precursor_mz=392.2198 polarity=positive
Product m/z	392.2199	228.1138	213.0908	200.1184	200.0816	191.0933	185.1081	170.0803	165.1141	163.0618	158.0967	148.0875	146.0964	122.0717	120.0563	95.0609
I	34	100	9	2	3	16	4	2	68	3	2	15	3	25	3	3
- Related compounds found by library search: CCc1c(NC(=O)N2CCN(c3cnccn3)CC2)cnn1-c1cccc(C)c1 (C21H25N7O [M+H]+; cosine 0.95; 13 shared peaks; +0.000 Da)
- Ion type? [M+H]+
- Exact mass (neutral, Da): 391.2121
- What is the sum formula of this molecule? C21H25N7O
- Calculated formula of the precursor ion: C21H26N7O+
- Write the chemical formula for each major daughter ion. 228.1138 C13H14N3O+; 191.0933 C9H11N4O+; 165.1141 C8H13N4+; 148.0875 C8H10N3+; 122.0717 C6H8N3+
- SMILES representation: CCc1c(NC(=O)N2CCN(c3cccnn3)CC2)cnn1-c1cccc(C)c1
- Instrument: Bruker timsTOF Pro 2
- Which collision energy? 20/40/60 eV combined
- Collision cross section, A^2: 191.9
